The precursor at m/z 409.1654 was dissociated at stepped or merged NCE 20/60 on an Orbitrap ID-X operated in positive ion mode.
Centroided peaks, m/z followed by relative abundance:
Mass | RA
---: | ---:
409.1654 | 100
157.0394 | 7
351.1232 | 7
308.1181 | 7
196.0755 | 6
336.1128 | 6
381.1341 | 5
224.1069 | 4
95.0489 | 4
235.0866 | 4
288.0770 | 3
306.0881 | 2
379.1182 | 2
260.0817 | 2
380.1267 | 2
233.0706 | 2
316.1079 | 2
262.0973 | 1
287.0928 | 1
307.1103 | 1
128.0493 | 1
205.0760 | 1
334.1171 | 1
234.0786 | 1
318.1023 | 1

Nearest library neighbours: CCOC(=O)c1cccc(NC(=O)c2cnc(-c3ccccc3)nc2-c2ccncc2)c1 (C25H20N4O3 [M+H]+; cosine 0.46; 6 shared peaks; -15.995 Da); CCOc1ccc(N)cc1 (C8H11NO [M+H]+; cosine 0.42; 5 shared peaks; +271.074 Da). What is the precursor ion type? [M+H]+. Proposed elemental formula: C25H20N4O2. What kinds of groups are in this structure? benzene ring; pyrazole. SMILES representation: CCOc1ccc(-n2nc3c(=O)[nH]nc(-c4ccccc4)c3c2-c2ccccc2)cc1.
